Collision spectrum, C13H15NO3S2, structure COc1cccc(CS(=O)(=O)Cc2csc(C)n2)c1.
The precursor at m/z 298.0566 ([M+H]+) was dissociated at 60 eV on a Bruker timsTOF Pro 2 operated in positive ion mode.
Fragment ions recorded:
m/z  INTENSITY  ion
70.996  11
77.040  26  C6H5+
78.047  31  C6H6+
91.055  100  C7H7+
106.042  18  C7H6O+
112.022  4  C5H6NS+
113.030  16  C5H7NS+
115.055  6
116.062  4
121.065  55  C8H9O+
144.057  10
202.070  3
Collision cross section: 159.0
